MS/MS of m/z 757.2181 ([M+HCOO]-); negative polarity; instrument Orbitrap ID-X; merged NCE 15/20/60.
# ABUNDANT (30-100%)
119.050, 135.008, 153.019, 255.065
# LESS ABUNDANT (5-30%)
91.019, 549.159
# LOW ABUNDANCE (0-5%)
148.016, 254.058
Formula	C32H40O18
Fragments	549.159 C26H29O13-; 255.065 C15H11O4-; 153.019 C7H5O4-; 148.016 C8H4O3-; 135.008 C7H3O3-; 119.050 C8H7O-; 91.019 C6H3O-
Class	Flavonoid glycosides
Np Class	Shikimates and Phenylpropanoids / Flavonoids
Smiles	O=C1CC(c2ccc(OC3OC(CO)C(O)C(O)C3OC3OCC(O)(CO)C3O)cc2)Oc2cc(OC3OC(CO)C(O)C(O)C3O)ccc21
Name	Glucoquiritin apioside
Reported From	Glycyrrhiza uralensis, Glycyrrhiza inflata
